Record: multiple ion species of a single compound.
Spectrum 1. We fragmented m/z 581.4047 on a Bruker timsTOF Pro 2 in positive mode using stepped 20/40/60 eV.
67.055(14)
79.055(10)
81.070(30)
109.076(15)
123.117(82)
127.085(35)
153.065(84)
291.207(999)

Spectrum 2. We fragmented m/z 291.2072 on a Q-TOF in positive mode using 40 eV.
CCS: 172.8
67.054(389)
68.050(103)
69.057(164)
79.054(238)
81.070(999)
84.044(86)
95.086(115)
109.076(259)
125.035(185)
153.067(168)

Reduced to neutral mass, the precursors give 290.1987 from 581.4047 as [2M+H]+, 290.1999 from 291.2072 as [M+H]+.
1. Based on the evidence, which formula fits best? C17H26N2O2
2. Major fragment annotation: from the [M+H]+ precursor, 125.035 C5H5N2O2+; 109.076 C6H9N2+; 81.070 C6H9+; 79.054 C6H7+; 67.054 C5H7+
3. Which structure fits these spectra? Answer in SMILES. N#CCC1(O)CCN(C(=O)CC(C2CCC2)C2CCC2)C1
